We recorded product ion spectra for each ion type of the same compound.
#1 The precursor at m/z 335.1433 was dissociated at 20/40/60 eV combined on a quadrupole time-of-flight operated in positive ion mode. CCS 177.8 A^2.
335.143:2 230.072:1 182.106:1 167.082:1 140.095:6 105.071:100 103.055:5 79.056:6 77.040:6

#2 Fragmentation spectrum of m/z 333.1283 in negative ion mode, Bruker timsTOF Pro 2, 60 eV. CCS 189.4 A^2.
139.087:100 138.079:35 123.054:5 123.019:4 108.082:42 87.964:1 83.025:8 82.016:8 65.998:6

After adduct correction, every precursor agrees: 334.1360 from 335.1433 as [M+H]+, 334.1356 from 333.1283 as [M-H]-.
Which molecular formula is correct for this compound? C17H22N2O3S. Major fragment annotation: from the [M-H]- precursor, 139.087 C7H11N2O-; 138.079 C7H10N2O-; 108.082 C7H10N-; 83.025 C3H3N2O-; 82.016 C3H2N2O-. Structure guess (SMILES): c1(NC(=O)CS(=O)Cc2ccc(C)cc2)cc(C(C)(C)C)no1.
